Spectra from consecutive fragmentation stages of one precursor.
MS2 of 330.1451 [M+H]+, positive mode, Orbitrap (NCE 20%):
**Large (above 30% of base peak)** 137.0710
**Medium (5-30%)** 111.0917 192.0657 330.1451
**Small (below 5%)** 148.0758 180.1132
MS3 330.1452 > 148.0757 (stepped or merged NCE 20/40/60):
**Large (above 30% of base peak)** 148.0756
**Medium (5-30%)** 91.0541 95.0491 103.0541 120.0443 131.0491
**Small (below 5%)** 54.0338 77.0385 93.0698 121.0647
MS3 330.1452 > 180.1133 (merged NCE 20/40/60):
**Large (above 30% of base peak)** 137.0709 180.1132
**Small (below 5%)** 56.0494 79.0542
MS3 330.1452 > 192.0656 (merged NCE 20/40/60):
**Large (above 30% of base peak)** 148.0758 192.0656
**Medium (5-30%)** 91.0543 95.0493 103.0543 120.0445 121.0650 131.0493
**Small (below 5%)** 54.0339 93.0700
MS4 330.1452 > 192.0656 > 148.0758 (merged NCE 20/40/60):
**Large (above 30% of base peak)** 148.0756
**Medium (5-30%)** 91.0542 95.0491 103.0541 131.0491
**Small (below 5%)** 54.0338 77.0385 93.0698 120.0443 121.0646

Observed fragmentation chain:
C17H20N3O4+ -(C8H10N2O3)-> C9H10NO+
C17H20N3O4+ -(C8H6O3)-> C9H14N3O+
C17H20N3O4+ -(C7H10N2O)-> C10H10NO3+ -(CO2)-> C9H10NO+
- Which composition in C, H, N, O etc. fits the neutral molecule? C17H19N3O4
- Compound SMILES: Cc1nn(C)c(C)c1C(=O)N1CCOc2ccccc2C1C(=O)O
